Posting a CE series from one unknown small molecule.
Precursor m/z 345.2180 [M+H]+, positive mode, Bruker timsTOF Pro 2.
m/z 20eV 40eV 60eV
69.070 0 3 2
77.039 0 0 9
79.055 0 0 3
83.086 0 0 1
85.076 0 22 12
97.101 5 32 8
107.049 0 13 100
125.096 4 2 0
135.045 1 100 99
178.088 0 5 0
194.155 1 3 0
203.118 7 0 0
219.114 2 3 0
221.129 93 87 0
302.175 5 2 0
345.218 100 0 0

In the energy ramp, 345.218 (C20H29N2O3+) starts as the base peak and 107.049 (C7H7O+) ends as it.
Fragments: 221.129 C12H17N2O2+, 135.045 C8H7O2+, 107.049 C7H7O+, 97.101 C7H13+, 85.076 C4H9N2+
Formula: C20H28N2O3
Smiles: C1CCCCC1CC(=O)N1CCN(Cc2ccc(C(=O)O)cc2)CC1
